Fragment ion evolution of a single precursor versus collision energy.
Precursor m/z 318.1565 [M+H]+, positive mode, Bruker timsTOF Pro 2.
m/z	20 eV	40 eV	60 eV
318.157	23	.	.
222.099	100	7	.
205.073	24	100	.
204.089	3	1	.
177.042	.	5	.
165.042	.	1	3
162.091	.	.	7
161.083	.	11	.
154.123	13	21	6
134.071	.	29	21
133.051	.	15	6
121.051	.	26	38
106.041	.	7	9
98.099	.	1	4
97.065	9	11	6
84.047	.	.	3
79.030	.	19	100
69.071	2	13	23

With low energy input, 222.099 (C9H12N5O2+) is the prominent product ion; with high energy input, 79.030 (C4H3N2+) is.
1. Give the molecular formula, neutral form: C15H19N5O3
2. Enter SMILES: c1ccnc(-c2noc(=O)n2CCCNC(=O)C2CCCC2)n1
